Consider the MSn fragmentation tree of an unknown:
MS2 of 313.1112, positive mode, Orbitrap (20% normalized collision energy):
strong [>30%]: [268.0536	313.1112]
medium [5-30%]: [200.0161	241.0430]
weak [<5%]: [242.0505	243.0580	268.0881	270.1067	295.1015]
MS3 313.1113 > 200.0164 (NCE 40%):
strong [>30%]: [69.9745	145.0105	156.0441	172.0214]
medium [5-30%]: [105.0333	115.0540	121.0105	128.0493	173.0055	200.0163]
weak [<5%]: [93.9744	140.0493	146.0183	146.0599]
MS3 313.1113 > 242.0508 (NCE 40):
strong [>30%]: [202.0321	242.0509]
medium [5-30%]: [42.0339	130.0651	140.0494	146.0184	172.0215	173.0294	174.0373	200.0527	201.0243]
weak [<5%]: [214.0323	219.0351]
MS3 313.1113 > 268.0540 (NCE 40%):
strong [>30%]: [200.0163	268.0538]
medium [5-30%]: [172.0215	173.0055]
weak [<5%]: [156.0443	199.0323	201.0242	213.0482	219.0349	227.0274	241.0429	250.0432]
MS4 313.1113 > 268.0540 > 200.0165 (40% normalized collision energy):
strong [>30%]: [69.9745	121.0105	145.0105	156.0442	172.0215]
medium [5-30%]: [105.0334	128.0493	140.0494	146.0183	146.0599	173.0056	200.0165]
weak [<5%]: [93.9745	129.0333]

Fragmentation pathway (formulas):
C16H17N4OS+ -(C3H7N2)-> C13H10N2OS+
C16H17N4OS+ -(C2H7N)-> C14H10N3OS+
Which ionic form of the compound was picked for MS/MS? [M+H]+
Formula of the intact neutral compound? C16H16N4OS
Q: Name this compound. N,N-dimethyl-N'-(2-methyl-4-oxo-6-phenylthieno[2,3-d]pyrimidin-3(4H)-yl)imidoformamide
Structure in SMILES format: Cc1nc2sc(-c3ccccc3)cc2c(=O)n1N=CN(C)C
